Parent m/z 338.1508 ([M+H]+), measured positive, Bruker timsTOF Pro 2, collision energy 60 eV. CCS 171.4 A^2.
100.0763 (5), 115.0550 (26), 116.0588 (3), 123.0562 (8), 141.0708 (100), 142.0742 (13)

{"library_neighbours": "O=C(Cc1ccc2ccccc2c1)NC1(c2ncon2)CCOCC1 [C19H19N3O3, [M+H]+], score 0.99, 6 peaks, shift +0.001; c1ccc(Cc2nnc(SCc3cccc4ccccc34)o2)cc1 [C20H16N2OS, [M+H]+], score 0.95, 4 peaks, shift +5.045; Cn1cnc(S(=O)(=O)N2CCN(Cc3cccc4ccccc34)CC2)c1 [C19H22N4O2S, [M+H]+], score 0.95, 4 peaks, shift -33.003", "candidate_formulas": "C16H26ClF2NS (-2.2 ppm), C19H19N3O3 (+2.6 ppm), C16H23ClF3NO (+4.4 ppm); 49 CHNOPSFCl formulas within 10 ppm", "formula": "C19H19N3O3", "precursor_ion": "C19H20N3O3+", "groups": "amide, benzene ring", "smiles": "O=C(Cc1cccc2ccccc12)NC1(c2ncon2)CCOCC1", "name": "2-(naphthalen-1-yl)-N-[4-(1,2,4-oxadiazol-3-yl)oxan-4-yl]acetamide"}
